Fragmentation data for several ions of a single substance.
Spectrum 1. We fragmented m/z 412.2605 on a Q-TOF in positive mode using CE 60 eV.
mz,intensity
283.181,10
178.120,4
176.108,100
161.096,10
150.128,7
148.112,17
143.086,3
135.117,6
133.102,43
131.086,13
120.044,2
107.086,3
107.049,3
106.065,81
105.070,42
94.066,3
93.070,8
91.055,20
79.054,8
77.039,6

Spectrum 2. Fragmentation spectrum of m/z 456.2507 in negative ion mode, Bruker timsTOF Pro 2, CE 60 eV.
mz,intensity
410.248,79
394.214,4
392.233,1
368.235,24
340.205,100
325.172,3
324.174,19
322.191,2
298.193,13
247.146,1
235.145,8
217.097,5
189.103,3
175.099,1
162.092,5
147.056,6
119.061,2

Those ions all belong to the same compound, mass 411.2532 from 412.2605 as [M+H]+; 411.2525 from 456.2507 as [M+HCOO]-.
1. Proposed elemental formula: C24H33N3O3
2. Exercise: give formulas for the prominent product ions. from the [M+HCOO]- precursor, 410.248 C24H32N3O3-, 368.235 C22H30N3O2-, 340.205 C20H26N3O2-, 324.174 C19H22N3O2-, 298.193 C18H24N3O-
3. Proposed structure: C1C2CC3CC1(NC(C)=O)CC(C(=O)NCc1cccc(NC(=O)C(C)C)c1)(C3)C2
4. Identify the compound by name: 3-acetamido-N-{[3-(2-methylpropanamido)phenyl]methyl}adamantane-1-carboxamide
